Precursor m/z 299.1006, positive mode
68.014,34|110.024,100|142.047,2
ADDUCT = [M+H]+
FORMULA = C14H13F3N2O2
FRAGMENTS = 110.024 C5H4NO2+
GROUPS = amide; benzene ring; trifluoromethyl
SMILES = FC(F)(F)c1ccc(N(CC)C(=O)c2ncoc2C)cc1
INSTRUMENT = Bruker timsTOF Pro 2
COLLISION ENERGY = 60 eV
CCS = 159.5
